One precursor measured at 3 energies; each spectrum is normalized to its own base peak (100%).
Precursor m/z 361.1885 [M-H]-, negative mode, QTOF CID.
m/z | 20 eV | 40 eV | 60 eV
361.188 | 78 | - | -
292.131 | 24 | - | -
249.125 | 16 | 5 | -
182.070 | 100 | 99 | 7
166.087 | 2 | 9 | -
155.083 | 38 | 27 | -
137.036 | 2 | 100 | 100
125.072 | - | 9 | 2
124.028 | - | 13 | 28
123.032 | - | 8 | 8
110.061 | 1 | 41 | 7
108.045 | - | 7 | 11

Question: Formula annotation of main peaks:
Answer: 249.125 C13H17N2O3-; 155.083 C7H11N2O2-; 137.036 C6H5N2O2-; 110.061 C6H8NO-; 108.045 C6H6NO-
Question: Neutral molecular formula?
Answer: C18H26N4O4
Question: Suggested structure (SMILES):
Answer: Cc1noc(C)c1CC(=O)NC(c1nc(C(C)C)no1)C1CCOCC1
Question: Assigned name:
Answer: 2-(3,5-dimethyl-1,2-oxazol-4-yl)-N-[(oxan-4-yl)[3-(propan-2-yl)-1,2,4-oxadiazol-5-yl]methyl]acetamide
